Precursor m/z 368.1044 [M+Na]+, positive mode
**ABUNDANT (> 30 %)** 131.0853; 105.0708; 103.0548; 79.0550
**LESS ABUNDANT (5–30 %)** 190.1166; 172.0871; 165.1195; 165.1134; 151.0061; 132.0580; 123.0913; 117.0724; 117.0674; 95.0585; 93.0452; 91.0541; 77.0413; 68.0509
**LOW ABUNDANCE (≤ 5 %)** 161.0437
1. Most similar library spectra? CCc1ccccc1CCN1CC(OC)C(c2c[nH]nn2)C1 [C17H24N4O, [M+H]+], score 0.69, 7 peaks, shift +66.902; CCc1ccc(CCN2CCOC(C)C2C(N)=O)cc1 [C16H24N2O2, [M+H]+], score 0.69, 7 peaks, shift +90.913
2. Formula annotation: C17H19N3O3S
3. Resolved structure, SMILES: O=S(=O)(c1cnn(C)c1)N1CCCC2(C=Cc3ccccc3O2)C1
4. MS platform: Bruker timsTOF Pro 2
5. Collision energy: 60 eV
6. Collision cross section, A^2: 182.8
